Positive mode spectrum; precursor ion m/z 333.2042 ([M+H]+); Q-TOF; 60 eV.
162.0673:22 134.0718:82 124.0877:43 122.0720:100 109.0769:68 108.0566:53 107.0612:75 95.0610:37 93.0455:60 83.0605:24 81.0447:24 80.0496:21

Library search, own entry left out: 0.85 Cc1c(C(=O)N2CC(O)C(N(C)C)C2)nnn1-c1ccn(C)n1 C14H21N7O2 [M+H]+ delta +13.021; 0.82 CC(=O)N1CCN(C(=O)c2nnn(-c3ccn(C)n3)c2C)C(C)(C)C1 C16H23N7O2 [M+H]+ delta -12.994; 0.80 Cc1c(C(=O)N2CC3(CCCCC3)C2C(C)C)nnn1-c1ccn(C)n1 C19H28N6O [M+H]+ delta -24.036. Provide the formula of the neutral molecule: C16H24N6O2. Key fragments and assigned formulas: 83.0605 C4H7N2+; 81.0447 C4H5N2+; 80.0496 C5H6N+. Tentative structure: Cc1c(C(=O)N2CCCC2(C)CCCO)nnn1-c1ccn(C)n1.
